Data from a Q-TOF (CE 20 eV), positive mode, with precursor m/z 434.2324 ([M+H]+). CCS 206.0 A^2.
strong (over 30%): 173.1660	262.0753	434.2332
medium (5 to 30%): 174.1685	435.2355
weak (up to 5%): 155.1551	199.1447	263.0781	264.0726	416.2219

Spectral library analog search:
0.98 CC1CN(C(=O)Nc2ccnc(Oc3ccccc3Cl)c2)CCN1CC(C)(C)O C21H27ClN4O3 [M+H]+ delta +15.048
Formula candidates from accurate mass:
C19H32F5NO4 (-0.1 ppm), C22H32ClN5O2 (+1.5 ppm), C20H36FN3O2S2 (+4.2 ppm), C25H36FNS2 (-5.1 ppm), C18H38F2NO4PS (+5.5 ppm); 99 CHNOPSFCl formulas within 10 ppm
Molecular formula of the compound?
C22H32ClN5O2
Key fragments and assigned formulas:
262.0753 C13H13ClN3O+; 173.1660 C9H21N2O+; 155.1551 C9H19N2+
Functional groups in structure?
alcohol; tertiary amine; urea; benzene ring; piperazine; pyrazole; aryl chloride
Which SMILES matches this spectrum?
N(C(=O)N1CCN(CC(C)(C)O)C(C)C1)c1cnn(-c2ccccc2Cl)c1C(C)C
